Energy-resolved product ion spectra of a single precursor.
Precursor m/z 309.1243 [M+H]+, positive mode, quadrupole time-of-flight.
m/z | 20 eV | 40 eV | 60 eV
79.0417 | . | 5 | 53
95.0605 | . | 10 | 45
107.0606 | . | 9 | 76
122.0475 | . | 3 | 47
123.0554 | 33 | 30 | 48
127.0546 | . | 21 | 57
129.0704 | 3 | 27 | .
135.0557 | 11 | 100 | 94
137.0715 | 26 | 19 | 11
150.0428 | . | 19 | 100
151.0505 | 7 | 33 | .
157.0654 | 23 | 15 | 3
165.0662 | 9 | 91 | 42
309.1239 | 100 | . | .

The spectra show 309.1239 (C18H17N2O3+) as the strongest signal at low energy, with 150.0428 (C7H6N2O2+) taking its place at high energy.
Fragments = 165.0662 C8H9N2O2+; 157.0654 C11H9O+; 151.0505 C7H7N2O2+; 150.0428 C7H6N2O2+; 137.0715 C7H9N2O+; 135.0557 C7H7N2O+; 129.0704 C10H9+; 127.0546 C10H7+
Formula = C18H16N2O3
Smiles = COc1ncccc1NC(=O)COc1ccc2ccccc2c1
